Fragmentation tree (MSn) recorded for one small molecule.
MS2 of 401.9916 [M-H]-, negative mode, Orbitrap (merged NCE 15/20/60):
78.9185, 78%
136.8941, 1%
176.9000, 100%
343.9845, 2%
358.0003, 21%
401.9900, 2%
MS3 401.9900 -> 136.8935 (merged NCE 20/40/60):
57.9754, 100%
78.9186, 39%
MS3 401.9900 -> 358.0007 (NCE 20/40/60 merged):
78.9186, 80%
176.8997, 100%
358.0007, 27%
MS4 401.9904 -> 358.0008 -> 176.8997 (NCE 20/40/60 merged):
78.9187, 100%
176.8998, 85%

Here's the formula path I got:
C17H13BrN3O2S- -(CO2)-> C16H13BrN3S- -(C14H13)-> C2BrN3S-
Formula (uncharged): C17H14BrN3O2S. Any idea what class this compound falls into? Organoheterocyclic compounds > Azoles > Triazoles. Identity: Lesinurad. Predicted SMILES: O=C(O)CSc1nnc(Br)n1-c1ccc(C2CC2)c2ccccc12.
